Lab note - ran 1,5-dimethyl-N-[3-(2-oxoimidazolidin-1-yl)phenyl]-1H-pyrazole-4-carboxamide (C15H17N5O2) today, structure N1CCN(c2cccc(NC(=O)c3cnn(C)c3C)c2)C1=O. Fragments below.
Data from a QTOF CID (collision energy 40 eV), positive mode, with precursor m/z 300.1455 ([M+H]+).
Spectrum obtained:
97.0765	213	C5H9N2+
123.0558	999	C6H7N2O+
161.0722	56	C9H9N2O+
